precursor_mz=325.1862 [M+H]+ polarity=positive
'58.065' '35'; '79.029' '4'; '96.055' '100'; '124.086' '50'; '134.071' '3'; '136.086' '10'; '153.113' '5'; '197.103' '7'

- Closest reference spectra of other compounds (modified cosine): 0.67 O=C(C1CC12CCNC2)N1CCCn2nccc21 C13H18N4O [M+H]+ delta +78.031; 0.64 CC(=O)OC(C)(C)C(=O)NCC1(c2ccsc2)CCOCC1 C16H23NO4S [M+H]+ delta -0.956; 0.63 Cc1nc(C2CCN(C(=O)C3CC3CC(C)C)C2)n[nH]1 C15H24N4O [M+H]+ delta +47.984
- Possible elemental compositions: C17H31Cl2F (+0.7 ppm), C15H32O3S2 (-1.1 ppm), C16H25FN4S (+1.6 ppm), C15H24N4O4 (-2.6 ppm), C15H30ClFN2S (-4.0 ppm); 12 CHNOPSFCl formulas within 5 ppm
- Based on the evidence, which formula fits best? C15H24N4O4
- Write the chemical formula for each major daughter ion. 197.103 C8H13N4O2+, 153.113 C7H13N4+, 136.086 C7H10N3+, 134.071 C7H8N3+, 124.086 C6H10N3+, 96.055 C4H6N3+, 79.029 C4H3N2+, 58.065 C3H8N+
- Class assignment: Organoheterocyclic compounds > Pyrrolopyrazoles
- Candidate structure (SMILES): CCOC(=O)n1nc(N)c2c1C(C)(C)N(C(=O)OC(C)(C)C)C2
- Which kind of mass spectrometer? Orbitrap ID-X
- CE: 60% (normalized)
